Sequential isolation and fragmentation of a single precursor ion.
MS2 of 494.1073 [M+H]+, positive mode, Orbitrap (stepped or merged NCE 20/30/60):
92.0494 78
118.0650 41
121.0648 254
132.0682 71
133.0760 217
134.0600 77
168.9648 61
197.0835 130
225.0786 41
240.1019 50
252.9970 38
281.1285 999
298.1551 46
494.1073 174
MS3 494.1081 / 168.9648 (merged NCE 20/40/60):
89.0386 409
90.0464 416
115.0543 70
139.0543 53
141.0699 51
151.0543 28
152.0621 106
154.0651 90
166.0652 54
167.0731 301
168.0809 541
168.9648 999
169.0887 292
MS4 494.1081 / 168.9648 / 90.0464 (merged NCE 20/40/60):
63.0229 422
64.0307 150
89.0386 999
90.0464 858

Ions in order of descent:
C25H25BrN3O3+, minus C18H19N3O3 gives C7H6Br+, minus Br gives C7H6+
Question: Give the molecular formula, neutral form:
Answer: C25H24BrN3O3
Question: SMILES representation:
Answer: COc1ccc(CC(=O)Nc2ccc(C(C)=NNC(=O)Cc3ccc(Br)cc3)cc2)cc1
